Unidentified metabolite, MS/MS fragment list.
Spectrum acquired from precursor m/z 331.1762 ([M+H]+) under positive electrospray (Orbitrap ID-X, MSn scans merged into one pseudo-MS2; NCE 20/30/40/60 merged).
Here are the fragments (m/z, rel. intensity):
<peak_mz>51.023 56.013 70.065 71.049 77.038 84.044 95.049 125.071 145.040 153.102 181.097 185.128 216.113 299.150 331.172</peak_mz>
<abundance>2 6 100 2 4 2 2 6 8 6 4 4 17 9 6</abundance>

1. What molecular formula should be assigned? C17H22N4O3
2. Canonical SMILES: COCCCNC(=O)N1CCCC1c1nc(-c2ccccc2)no1
3. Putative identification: N-(3-methoxypropyl)-2-(3-phenyl-1,2,4-oxadiazol-5-yl)pyrrolidine-1-carboxamide
